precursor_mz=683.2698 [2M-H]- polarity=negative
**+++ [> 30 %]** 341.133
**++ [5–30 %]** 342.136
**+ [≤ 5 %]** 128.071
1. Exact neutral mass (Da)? 342.1391
2. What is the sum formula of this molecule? C16H20F2N2O4
3. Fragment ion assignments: 128.071 C6H10NO2-
4. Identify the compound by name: (3R)-1-({1-[3-(difluoromethoxy)phenyl]ethyl}carbamoyl)piperidine-3-carboxylic acid
5. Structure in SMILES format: CC(NC(=O)N1CCCC(C(=O)O)C1)c1cccc(OC(F)F)c1
6. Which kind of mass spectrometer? Bruker timsTOF Pro 2
7. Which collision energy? 20 eV
8. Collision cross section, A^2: 247.8
